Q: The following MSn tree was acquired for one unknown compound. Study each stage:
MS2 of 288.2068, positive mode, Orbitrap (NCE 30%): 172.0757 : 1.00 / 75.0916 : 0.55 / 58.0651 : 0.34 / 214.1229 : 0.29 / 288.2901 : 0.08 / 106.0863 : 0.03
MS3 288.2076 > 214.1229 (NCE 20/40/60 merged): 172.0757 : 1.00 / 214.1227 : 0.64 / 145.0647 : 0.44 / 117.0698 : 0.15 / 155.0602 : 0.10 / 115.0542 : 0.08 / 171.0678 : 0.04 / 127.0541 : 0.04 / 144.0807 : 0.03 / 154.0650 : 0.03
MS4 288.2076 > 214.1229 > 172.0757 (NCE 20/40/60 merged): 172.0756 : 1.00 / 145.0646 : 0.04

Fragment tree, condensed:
C17H26N3O+ -(C3H10N2)-> C14H16NO+ -(C3H6)-> C11H10NO+
adduct: [M+H]+
formula: C17H25N3O
class: Substituted pyrroles
smiles: CC(C)Oc1ccc(-c2c[nH]cc2CN(C)CCN)cc1
